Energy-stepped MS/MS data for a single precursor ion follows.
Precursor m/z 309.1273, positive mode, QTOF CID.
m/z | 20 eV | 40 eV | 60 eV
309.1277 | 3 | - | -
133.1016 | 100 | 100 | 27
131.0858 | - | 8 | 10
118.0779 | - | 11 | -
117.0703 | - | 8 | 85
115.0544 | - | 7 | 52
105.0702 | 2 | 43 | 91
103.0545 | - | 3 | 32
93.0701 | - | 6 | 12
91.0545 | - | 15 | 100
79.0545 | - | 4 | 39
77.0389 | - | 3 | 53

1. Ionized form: [M+H]+
2. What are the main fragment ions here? 133.1016 C10H13+; 131.0858 C10H11+; 118.0779 C9H10+; 117.0703 C9H9+; 115.0544 C9H7+; 77.0389 C6H5+
3. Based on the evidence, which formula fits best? C15H20N2O3S
4. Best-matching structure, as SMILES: Cc1cc(C)c(C)c(S(=O)(=O)Nc2c(C)noc2C)c1C
